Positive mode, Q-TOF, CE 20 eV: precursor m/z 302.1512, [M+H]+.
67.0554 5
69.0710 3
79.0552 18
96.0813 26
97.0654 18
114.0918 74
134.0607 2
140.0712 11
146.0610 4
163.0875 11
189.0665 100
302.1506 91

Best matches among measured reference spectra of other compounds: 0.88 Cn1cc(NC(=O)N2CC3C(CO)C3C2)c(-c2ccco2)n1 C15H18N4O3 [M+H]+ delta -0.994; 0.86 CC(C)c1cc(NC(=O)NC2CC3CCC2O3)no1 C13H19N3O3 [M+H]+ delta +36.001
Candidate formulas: C16H19N3O3 (+4.3 ppm), C14H21F2N3S (+5.0 ppm), C11H25FNO5P (-5.0 ppm), C12H23F3NO2P (+6.9 ppm), C13H23N3O3S (-6.9 ppm); 29 CHNOPSFCl formulas within 10 ppm
Which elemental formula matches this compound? C16H19N3O3
The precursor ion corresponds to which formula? C16H20N3O3+
Structure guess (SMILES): O=C(NCCc1noc2ccccc12)N1CC2C(CO)C2C1
What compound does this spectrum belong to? (1R,5S,6R)-N-[2-(1,2-benzoxazol-3-yl)ethyl]-6-(hydroxymethyl)-3-azabicyclo[3.1.0]hexane-3-carboxamide
